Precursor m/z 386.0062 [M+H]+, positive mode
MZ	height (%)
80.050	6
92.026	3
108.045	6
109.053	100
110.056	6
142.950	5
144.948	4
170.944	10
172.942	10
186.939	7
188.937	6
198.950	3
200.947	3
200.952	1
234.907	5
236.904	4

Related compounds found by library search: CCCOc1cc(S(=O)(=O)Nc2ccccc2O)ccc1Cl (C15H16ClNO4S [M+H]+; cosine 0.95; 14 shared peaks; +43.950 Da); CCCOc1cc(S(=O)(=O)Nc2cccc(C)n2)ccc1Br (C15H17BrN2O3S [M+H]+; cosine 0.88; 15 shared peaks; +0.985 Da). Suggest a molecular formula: C15H16BrNO4S. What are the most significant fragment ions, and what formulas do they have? 170.944 C6H4BrO+; 142.950 C5H4Br+; 109.053 C6H7NO+; 108.045 C6H6NO+; 80.050 C5H6N+. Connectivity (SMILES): c1(NS(=O)(=O)c2ccc(Br)c(OCCC)c2)ccccc1O. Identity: 4-bromo-N-(2-hydroxyphenyl)-3-propoxybenzene-1-sulfonamide. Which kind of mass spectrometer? Bruker timsTOF Pro 2. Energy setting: 40 eV. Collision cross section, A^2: 184.7.
